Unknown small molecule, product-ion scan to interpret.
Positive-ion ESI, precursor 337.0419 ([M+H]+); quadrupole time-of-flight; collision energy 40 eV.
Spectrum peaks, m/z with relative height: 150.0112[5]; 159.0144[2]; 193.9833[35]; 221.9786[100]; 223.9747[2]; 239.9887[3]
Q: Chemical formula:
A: C15H13ClN2O3S
Q: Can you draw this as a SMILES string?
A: O=C(O)C1CCN(C(=O)c2csc(-c3ccccc3Cl)n2)C1
Q: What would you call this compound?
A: 1-[2-(2-chlorophenyl)-1,3-thiazole-4-carbonyl]pyrrolidine-3-carboxylic acid
